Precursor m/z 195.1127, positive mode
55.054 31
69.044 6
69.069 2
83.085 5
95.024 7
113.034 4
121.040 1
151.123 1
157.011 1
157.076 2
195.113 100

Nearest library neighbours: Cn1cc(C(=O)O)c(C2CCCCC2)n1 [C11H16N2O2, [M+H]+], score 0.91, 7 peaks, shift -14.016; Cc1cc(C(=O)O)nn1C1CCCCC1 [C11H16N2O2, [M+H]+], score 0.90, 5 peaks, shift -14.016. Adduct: [M+H]+. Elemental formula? C10H14N2O2. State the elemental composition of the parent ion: C10H15N2O2+. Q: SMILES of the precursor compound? O=C(O)c1cn[nH]c1C1CCCCC1. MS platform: Orbitrap ID-X, MSn scans merged into one pseudo-MS2. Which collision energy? stepped or merged NCE 20/40/45/60.
